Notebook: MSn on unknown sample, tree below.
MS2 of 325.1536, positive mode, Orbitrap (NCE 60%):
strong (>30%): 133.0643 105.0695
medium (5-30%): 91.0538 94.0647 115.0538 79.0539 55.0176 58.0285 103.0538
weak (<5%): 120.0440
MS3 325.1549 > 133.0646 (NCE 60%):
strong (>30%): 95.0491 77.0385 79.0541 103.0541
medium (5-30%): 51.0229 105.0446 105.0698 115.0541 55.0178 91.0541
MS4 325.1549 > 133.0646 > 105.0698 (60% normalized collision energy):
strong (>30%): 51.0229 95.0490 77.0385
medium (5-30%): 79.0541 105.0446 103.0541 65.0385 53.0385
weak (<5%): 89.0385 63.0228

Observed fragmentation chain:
C19H21N2O3+ -(C10H12N2O2)-> C9H9O+ -(CO)-> C8H9+
By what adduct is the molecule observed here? [M+H]+. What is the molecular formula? C19H20N2O3. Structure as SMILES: CNC(=O)c1cccc(NC(=O)CC2OCCc3ccccc32)c1.
